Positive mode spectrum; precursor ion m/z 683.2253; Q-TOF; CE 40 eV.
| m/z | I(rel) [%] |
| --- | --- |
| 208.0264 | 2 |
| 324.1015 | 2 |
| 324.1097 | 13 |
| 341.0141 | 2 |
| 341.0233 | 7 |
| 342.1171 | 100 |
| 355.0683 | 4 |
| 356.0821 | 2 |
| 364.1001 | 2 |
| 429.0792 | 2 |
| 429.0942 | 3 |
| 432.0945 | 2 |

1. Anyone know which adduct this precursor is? [2M+H]+
2. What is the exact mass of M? 341.1100
3. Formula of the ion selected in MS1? C28H29F6N10O4+
4. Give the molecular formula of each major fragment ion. 342.1171 C14H15F3N5O2+
5. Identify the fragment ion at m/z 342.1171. C14H15F3N5O2+
6. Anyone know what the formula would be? C14H14F3N5O2
7. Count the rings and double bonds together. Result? 9
8. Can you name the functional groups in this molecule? amide; lactam; pyridine; imidazole; trifluoromethyl
9. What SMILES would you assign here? O=C(NC1CCCN(CC(F)(F)F)C1=O)c1ccc2nc[nH]c2n1
